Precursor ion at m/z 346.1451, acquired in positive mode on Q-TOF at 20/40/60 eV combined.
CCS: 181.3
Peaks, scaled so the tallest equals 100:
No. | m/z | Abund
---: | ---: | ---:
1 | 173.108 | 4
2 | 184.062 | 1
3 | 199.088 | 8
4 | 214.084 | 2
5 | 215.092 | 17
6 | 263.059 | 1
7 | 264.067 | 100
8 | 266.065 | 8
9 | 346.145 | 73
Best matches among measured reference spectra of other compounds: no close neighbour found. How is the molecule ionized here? [M+Na]+. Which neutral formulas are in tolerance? C17H25NO3S (+1.1 ppm), C14H26FNO4S (-2.4 ppm), C15H22FN5S (-6.5 ppm), C14H27Cl2N3O (+8.5 ppm), C14H29NO3S2 (-9.3 ppm); 27 CHNOPSFCl formulas within 10 ppm. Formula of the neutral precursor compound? C17H25NO3S. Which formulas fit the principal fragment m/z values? 264.067 C11H15NNaO3S+; 215.092 C11H14NNaO2+. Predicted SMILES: CCOc1cccc(CNC(=O)CS(=O)C2CCCCC2)c1.
